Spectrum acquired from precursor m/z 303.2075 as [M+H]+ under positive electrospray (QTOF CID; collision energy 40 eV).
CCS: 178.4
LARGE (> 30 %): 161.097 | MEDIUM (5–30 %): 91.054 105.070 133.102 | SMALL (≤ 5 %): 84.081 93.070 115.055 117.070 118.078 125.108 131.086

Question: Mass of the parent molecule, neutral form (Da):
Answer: 302.1994
Question: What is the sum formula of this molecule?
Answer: C18H26N2O2
Question: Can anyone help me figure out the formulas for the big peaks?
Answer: 161.097 C11H13O+, 133.102 C10H13+
Question: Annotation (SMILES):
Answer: CNC(=O)C1(C)CCN(C(=O)c2cccc(C(C)(C)C)c2)C1
Question: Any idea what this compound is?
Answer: 1-(3-tert-butylbenzoyl)-N,3-dimethylpyrrolidine-3-carboxamide
